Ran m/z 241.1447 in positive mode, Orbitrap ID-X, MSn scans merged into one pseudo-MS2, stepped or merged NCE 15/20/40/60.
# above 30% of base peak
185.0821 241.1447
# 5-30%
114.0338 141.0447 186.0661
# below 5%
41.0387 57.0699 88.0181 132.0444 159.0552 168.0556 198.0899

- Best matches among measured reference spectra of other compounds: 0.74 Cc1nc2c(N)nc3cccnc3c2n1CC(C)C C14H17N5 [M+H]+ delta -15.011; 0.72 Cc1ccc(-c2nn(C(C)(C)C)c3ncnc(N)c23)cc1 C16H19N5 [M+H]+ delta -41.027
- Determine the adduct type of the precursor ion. [M+H]+
- Mass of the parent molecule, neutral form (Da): 240.1375
- What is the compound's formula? C14H16N4
- Major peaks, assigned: 198.0899 C11H10N4+, 185.0821 C10H9N4+, 57.0699 C4H9+
- Name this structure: Imiquimod
- Annotated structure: n1c(N)c2ncn(CC(C)C)c2c2ccccc12
